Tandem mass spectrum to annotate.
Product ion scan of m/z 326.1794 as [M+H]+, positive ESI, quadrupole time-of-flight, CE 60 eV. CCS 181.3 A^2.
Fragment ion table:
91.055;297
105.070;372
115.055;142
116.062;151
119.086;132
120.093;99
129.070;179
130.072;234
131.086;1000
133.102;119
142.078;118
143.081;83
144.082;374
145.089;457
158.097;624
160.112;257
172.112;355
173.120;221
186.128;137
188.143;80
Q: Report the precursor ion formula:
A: C17H28NO3S+
Q: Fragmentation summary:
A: 158.097 C11H12N+, 145.089 C10H11N+, 144.082 C10H10N+, 131.086 C10H11+, 105.070 C8H9+
Q: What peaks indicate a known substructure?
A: 91.055 = benzyl/tropylium
Q: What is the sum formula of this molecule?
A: C17H27NO3S
Q: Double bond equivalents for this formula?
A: 5
Q: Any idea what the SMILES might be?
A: Cc1ccc(C2CN(CCS(=O)(=O)C(C)C)CCO2)c(C)c1
Q: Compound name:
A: 2-(2,4-dimethylphenyl)-4-[2-(propane-2-sulfonyl)ethyl]morpholine
